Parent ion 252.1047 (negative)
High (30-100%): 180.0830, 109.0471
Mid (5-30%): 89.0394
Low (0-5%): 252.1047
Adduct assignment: [M-H]-. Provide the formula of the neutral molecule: C13H16FNO3. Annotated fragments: 180.0830 C10H11FNO-; 109.0471 C7H6F-; 89.0394 C7H5-. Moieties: carboxylic acid, amide, benzene ring, aryl fluoride. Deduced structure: CCN(CCC(=O)O)C(=O)c1cc(F)ccc1C. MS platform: Bruker timsTOF Pro 2. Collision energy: stepped 20/40/60 eV. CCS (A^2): 160.8.
